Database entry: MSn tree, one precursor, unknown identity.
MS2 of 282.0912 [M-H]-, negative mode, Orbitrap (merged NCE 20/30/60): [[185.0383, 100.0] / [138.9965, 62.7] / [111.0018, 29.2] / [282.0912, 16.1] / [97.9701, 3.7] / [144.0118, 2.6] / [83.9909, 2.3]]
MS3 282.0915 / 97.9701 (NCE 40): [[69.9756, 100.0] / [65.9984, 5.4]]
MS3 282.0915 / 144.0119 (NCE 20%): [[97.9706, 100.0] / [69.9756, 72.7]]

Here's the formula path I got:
C12H16N3O3S-, minus C7H10N2O gives C5H6NO2S-
Q: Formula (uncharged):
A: C12H17N3O3S
Q: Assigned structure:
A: CCOC(=O)c1sc(NC(=O)NCC2CC2)nc1C
